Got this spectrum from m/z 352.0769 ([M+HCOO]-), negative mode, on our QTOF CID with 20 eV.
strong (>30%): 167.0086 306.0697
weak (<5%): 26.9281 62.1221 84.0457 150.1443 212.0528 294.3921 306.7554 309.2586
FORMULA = C14H14FN3O2S
SMILES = s1c(N2CC3(CC(O)CNC3=O)C2)nc2cccc(F)c12
